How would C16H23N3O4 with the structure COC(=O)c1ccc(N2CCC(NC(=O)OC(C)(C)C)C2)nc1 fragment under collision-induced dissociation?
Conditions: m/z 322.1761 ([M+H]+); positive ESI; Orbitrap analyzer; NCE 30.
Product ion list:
strong (>30%): 222.124 [C11H16N3O2+] 266.114 [C12H16N3O4+]
medium (5-30%): 57.070 [C4H9+] 205.097 [C11H13N2O2+] 234.088 [C11H12N3O3+] 252.098 [C11H14N3O4+]
